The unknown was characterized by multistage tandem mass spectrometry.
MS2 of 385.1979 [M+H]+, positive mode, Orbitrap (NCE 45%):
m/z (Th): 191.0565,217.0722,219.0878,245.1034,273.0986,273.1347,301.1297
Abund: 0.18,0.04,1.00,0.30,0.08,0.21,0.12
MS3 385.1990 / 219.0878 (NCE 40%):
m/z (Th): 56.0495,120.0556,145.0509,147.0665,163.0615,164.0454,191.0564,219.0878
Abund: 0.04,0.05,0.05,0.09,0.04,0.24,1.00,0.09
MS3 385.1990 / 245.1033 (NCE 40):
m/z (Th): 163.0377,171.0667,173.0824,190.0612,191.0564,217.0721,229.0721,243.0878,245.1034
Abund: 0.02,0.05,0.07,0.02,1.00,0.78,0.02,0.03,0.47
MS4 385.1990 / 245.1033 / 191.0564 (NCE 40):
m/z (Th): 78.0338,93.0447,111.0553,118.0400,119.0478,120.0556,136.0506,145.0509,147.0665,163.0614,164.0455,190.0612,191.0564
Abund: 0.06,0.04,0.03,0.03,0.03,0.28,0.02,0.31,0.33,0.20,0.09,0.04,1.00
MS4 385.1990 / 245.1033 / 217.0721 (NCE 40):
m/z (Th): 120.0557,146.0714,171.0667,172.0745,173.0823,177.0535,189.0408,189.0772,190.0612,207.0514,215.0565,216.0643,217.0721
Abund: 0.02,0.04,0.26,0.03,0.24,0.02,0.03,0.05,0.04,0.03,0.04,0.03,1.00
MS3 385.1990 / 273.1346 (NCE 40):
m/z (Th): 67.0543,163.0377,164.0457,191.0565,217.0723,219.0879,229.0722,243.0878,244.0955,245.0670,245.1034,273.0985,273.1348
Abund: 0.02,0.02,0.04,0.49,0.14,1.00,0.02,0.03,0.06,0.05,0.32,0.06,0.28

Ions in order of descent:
C19H25N6O3+, minus C9H14N2O gives C10H11N4O2+
C19H25N6O3+, minus C7H12N2O gives C12H13N4O2+, minus C4H6 gives C8H7N4O2+
C19H25N6O3+, minus C7H12N2O gives C12H13N4O2+, minus C2H4 gives C10H9N4O2+
C19H25N6O3+, minus C5H8N2O gives C14H17N4O2+
1. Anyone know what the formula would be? C19H24N6O3
2. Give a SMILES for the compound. CCn1c(N2CCC(c3nc(C(C)C)no3)CC2)nc2cc(C(=O)O)cnc21
